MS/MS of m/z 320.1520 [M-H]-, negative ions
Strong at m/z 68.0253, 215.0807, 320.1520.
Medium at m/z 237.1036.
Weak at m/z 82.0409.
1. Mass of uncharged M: 321.1590
2. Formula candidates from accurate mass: C18H19N5O (+1.0 ppm), C15H20FN5O2 (-2.6 ppm), C12H23F4NO4 (+9.2 ppm), C15H23N5OS (-9.5 ppm); 28 CHNOPSFCl formulas within 10 ppm
3. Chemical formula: C18H19N5O
4. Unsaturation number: 12
5. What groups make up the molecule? amide; benzene ring; pyridine
6. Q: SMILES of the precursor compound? Cc1ccc(CC(NC(=O)Cn2cncn2)c2ccccn2)cc1
7. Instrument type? Bruker timsTOF Pro 2
8. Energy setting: stepped 20/40/60 eV
9. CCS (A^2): 179.6
